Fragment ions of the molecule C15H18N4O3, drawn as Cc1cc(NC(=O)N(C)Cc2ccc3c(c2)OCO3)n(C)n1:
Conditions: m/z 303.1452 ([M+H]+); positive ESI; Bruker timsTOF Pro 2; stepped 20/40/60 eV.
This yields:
High (30-100%): 138.067 [C6H8N3O+]	135.044 [C8H7O2+]
Mid (5-30%): 303.146 [C15H19N4O3+]	77.039 [C6H5+]
Low (0-5%): 166.087 [C9H12NO2+]	110.072 [C5H8N3+]	105.034 [C7H5O+]
CCS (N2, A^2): 171.3
